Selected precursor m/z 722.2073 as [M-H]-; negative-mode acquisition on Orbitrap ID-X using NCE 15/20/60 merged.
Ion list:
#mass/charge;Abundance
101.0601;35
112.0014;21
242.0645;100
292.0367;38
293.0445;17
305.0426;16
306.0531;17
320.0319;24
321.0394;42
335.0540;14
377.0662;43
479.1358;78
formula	C34H36F3NO13
smiles	CCCCC(=O)OCC(=O)C1(O)Cc2c(O)c3c(c(O)c2C(OC2CC(NC(=O)C(F)(F)F)C(O)C(C)O2)C1)C(=O)c1c(OC)cccc1C3=O
name	Valrubicin
